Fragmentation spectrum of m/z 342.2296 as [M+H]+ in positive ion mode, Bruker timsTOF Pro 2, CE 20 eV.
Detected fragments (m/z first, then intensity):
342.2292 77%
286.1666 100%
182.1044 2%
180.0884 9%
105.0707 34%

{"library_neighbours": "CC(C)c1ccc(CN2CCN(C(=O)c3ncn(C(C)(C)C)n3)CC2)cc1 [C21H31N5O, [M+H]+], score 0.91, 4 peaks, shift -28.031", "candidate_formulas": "C16H28FN5O2 (-1.1 ppm), C19H27N5O (+2.2 ppm), C18H31NO5 (+6.2 ppm), C15H33ClFN3O2 (-6.5 ppm); 17 CHNOPSFCl formulas within 10 ppm", "formula": "C19H27N5O", "fragments": "286.1666 C15H20N5O+; 180.0884 C7H10N5O+; 105.0707 C8H9+", "smiles": "c1cccc(CN2CCN(C(=O)c3ncn(C(C)(C)C)n3)CC2)c1C"}
